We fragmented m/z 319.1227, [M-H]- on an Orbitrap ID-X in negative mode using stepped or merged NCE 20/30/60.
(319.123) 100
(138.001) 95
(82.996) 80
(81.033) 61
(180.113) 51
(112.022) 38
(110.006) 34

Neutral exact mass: 320.1307
What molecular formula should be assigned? C15H20N4O2S
Proposed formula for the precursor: C15H19N4O2S-
Assign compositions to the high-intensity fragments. 180.113 C9H14N3O-; 138.001 C6H4NOS-; 112.022 C5H6NS-; 82.996 C4H3S-; 81.033 C3H3N3-
Which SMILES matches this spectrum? O=C(NCc1cccs1)Nc1cnn(CC2CCCCO2)c1
